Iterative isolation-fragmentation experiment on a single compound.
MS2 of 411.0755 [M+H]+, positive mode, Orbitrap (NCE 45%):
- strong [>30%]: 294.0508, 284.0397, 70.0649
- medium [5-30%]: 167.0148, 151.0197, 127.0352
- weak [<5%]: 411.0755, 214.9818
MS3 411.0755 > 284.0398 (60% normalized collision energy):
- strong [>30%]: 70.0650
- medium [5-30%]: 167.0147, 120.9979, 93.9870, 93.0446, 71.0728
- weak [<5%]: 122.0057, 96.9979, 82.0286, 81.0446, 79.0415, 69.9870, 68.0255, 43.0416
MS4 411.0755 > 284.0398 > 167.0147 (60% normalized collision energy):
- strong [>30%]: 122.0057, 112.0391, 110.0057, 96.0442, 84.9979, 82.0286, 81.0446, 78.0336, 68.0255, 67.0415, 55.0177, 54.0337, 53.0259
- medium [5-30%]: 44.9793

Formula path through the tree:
C17H17F2N4O2S2+ -(C7H5F2)-> C10H12N4O2S2+
Which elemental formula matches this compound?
C17H16F2N4O2S2
Structure, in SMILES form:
O=S(=O)(c1cccn2c(SCc3cc(F)cc(F)c3)nnc12)N1CCCC1
Name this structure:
1-[(3-{[(3,5-DIFLUOROPHENYL)METHYL]SULFANYL}-[1,2,4]TRIAZOLO[4,3-A]PYRIDIN-8-YL)SULFONYL]PYRROLIDINE
